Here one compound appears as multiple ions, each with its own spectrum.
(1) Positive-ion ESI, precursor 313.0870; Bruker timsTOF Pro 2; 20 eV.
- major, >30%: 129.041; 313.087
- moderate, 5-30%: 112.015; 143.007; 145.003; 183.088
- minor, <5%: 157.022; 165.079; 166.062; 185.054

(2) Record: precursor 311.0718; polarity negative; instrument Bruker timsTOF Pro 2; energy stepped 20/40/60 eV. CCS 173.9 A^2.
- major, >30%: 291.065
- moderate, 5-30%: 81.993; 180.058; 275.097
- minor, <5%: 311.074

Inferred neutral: 312.0797 from 313.0870 as [M+H]+; 312.0791 from 311.0718 as [M-H]-
{"formula": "C13H14ClFN4O2", "fragments": "from the [M+H]+ precursor, 183.088 C7H11N4O2+, 129.041 C3H5N4O2+, 112.015 C3H2N3O2+", "smiles": "c1ccc(F)c(C(C)(C)CNC(=O)c2nc(=O)[nH][nH]2)c1Cl"}
